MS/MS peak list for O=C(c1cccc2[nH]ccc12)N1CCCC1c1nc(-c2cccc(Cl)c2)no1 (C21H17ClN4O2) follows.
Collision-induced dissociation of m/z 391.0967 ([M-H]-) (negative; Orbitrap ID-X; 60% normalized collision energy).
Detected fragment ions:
41.998 : 56 | 102.034 : 14 | 115.042 : 15 | 116.050 : 65 | 141.045 : 23 | 147.056 : 11 | 169.040 : 10 | 198.030 : 100 | 209.071 : 32 | 211.087 : 59 | 238.098 : 10 | 239.082 : 36 | 254.092 : 39
